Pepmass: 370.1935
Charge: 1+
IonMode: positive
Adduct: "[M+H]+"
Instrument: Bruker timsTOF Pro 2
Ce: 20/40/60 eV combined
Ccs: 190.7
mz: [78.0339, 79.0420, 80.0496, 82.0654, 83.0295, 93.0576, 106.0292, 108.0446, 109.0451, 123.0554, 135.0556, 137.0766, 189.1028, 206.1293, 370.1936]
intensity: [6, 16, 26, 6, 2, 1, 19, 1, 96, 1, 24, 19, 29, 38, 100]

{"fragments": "206.1293 C11H16N3O+; 189.1028 C11H13N2O+; 137.0766 C9H10F+; 135.0556 C7H7N2O+; 109.0451 C7H6F+; 106.0292 C6H4NO+; 80.0496 C5H6N+; 79.0420 C5H5N+", "formula": "C21H24FN3O2", "smiles": "CC(Cc1ccccc1F)C(=O)NC1CCN(C(=O)c2ccncc2)CC1"}
